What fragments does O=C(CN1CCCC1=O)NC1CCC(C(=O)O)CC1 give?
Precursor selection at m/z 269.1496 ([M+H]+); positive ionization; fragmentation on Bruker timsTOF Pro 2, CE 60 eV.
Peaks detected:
**Short** 126.0548 [C6H8NO2+], 69.0335 [C4H5O+]
**Medium** 81.0696 [C6H9+], 79.0543 [C6H7+], 70.0654 [C4H8N+]
**Tall** 98.0605 [C5H8NO+]
Ion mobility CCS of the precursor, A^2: 168.7
